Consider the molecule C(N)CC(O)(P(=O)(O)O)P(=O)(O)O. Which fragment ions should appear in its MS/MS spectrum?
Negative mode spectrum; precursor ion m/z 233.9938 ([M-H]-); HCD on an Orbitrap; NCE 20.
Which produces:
strong (>30%): 152.0114 [C3H7NO4P-] 197.9720 [C3H6NO5P2-] 215.9826 [C3H8NO6P2-] 233.9930 [C3H10NO7P2-]
medium (5-30%): 78.9587 [O3P-] 134.0009 [C3H5NO3P-] 186.9562 [C2H5O6P2-]
weak (<5%): 62.9639 [O2P-] 96.9692 [H2O4P-] 142.9301 [HO5P2-] 168.9458 [C2H3O5P2-] 179.9617 [C3H4NO4P2-]
